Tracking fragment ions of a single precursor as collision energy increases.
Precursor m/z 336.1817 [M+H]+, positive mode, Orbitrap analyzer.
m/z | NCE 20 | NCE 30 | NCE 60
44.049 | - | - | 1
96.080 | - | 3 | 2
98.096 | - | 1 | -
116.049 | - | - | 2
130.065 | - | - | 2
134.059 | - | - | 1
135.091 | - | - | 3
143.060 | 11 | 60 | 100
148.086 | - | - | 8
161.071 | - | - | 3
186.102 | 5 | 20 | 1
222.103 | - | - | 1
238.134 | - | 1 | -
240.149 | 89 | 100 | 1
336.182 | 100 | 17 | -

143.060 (C9H7N2+) becomes the base peak at high energy, while 336.182 (C19H22N5O+) holds that role at low energy.
Q: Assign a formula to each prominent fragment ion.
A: 240.149 C15H18N3+, 186.102 C11H12N3+, 143.060 C9H7N2+
Q: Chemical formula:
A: C19H21N5O
Q: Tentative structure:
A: c1cnc(OCC2CCCN(Cc3ccc4nccnc4c3)C2)cn1
